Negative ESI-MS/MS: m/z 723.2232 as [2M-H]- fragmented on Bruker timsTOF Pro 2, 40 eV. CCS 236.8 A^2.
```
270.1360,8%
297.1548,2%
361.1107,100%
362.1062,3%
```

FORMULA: C15H18N6O3S
NAME: 2-(1H-imidazol-2-yl)-1-methyl-4-({3-methyl-[1,2]oxazolo[5,4-b]pyridin-5-yl}sulfonyl)piperazine
SMILES: Cc1noc2ncc(S(=O)(=O)N3CCN(C)C(c4ncc[nH]4)C3)cc12
